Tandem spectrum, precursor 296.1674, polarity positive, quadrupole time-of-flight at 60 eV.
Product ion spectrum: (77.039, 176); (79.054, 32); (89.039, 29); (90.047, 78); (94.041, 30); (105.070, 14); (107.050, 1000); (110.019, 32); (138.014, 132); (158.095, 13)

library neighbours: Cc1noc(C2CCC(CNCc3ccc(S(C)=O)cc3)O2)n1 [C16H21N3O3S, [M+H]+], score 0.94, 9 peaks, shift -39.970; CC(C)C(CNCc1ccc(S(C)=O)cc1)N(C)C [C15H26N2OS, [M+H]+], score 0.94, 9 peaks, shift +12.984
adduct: [M+H]+
formula: C16H25NO2S
fragments: 138.014 C7H6OS+; 107.050 C7H7O+; 90.047 C7H6+; 79.054 C6H7+; 77.039 C6H5+
smiles: CS(=O)c1ccc(CNC2CC(C)(C)OC2(C)C)cc1
